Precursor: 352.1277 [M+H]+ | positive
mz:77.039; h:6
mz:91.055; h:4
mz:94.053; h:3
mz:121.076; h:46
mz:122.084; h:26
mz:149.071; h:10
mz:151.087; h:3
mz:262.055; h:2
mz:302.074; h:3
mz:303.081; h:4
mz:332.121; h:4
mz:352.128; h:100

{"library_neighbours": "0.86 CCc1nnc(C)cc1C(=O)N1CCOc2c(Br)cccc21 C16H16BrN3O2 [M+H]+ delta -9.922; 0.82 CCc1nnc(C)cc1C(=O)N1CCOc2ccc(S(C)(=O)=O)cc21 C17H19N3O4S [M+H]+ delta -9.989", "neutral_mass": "351.1195", "formula": "C17H16F3N3O2", "fragments": "332.121 C17H16F2N3O2+; 303.081 C15H11F2N3O2+; 149.071 C8H9N2O+; 122.084 C7H10N2+; 121.076 C7H9N2+", "neutral_losses": "FH (hydrogen fluoride) to 332.121", "rdbe": "10", "smiles": "CCc1nnc(C)cc1C(=O)N1CCOc2ccc(C(F)(F)F)cc21", "instrument": "Bruker timsTOF Pro 2", "collision_energy": "stepped 20/40/60 eV", "ccs": "172.1"}
